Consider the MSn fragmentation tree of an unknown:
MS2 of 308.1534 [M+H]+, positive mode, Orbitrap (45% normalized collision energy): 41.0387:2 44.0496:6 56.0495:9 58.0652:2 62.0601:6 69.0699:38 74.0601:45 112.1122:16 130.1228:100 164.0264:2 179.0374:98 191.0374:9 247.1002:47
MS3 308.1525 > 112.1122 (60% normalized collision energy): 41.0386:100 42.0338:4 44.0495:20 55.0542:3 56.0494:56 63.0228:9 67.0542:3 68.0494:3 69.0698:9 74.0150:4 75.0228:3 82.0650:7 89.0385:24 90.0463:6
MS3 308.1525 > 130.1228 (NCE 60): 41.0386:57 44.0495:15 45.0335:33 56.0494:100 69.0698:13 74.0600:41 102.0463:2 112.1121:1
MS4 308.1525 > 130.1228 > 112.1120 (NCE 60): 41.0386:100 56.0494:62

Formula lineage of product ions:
C16H23ClN3O+ -(C9H9ClN2O)-> C7H14N+
C16H23ClN3O+ -(C9H7ClN2)-> C7H16NO+ -(H2O)-> C7H14N+
Formula	C16H22ClN3O
Smiles	CC(CCCNCCO)Nc1ccnc2cc(Cl)ccc12
Name	Cletoquine
